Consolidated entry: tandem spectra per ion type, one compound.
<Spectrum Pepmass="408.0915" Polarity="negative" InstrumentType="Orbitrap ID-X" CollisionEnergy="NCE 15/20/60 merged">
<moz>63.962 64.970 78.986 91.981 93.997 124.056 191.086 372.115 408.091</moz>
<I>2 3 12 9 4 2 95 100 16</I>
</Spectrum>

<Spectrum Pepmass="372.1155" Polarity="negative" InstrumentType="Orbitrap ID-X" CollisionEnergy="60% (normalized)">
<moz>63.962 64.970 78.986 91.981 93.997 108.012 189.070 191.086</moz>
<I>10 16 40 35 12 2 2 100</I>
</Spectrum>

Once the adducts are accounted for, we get 373.1221 from 408.0915 as [M+Cl]-; 373.1228 from 372.1155 as [M-H]-.
Give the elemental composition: C16H24ClN3O3S. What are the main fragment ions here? from the [M-H]- precursor, 191.086 C7H15N2O2S-; 93.997 CH4NO2S-; 91.981 CH2NO2S-; 78.986 CH3O2S-; 64.970 HO2S-. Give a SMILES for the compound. C1(CNS(C)(=O)=O)CCCCN1C(=O)NCCc1ccc(Cl)cc1.
